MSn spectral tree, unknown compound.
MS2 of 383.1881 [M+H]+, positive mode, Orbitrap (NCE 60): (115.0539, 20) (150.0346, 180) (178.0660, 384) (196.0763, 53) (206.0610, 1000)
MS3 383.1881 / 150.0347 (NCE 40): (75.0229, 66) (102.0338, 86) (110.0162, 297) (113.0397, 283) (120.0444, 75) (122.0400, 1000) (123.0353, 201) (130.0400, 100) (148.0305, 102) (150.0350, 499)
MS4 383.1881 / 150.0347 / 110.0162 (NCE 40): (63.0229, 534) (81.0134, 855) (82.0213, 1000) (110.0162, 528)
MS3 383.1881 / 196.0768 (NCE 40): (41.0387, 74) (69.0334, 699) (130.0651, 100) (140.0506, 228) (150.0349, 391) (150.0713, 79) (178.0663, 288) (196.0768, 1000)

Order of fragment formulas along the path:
C21H24FN4O2+, minus C13H19N3O gives C8H5FNO+, minus C2H2N gives C6H3FO+
What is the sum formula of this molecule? C21H23FN4O2. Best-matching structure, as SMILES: c1(C)ccncc1N1CCN(C(=O)c2cc(N3CCCC3=O)ccc2F)CC1. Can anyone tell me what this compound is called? 1-{4-fluoro-3-[4-(4-methylpyridin-3-yl)piperazine-1-carbonyl]phenyl}pyrrolidin-2-one.
